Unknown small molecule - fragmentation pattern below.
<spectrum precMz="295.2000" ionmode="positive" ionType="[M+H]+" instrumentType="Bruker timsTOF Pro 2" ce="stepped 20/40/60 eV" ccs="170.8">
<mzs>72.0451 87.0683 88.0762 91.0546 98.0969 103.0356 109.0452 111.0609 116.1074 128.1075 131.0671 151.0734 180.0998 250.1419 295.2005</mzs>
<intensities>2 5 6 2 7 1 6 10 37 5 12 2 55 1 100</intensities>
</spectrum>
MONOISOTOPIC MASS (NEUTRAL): 294.1919. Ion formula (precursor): C14H26F3N2O+. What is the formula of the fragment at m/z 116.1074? C6H14NO+. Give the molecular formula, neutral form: C14H25F3N2O. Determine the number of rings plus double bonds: 2. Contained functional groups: amide; secondary amine; trifluoromethyl. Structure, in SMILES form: C1(C(F)(F)F)CCCC(NCC(C)(C)C(=O)NCC)C1.
